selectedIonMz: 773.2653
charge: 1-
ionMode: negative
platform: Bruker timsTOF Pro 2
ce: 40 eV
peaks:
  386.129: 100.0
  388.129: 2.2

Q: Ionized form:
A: [2M-H]-
Q: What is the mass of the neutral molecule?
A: 387.1365
Q: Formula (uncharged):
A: C18H21N5O3S
Q: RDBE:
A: 11
